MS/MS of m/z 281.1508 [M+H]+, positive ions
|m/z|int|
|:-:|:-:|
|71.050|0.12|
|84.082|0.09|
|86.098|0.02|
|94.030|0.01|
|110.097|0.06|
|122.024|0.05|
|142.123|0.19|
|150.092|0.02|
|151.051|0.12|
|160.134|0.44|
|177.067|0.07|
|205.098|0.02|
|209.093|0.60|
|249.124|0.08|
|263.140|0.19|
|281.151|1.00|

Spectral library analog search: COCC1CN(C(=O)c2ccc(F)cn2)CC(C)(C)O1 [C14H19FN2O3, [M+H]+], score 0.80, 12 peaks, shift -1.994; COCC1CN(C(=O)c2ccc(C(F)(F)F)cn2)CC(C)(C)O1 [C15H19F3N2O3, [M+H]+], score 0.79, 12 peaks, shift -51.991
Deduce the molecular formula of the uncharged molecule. C14H20N2O4
What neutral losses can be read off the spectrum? H2O (water) to 263.140
SMILES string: COCC1CN(C(=O)c2ncccc2O)CC(C)(C)O1
MS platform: Bruker timsTOF Pro 2
Energy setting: 20 eV
